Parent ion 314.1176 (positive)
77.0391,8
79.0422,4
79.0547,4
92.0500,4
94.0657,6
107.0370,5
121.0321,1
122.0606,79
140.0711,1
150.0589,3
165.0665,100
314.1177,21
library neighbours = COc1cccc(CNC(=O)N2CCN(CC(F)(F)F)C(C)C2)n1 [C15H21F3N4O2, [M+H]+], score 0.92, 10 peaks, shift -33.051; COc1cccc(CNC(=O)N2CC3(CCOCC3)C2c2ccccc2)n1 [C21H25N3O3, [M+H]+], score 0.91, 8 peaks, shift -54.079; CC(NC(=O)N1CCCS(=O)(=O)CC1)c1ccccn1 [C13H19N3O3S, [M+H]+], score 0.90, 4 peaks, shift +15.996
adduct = [M+H]+
formula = C13H19N3O4S
smiles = COc1cccc(CNC(=O)N2CCCS(=O)(=O)CC2)n1
instrument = Bruker timsTOF Pro 2
collision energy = 20/40/60 eV combined
ccs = 163.8
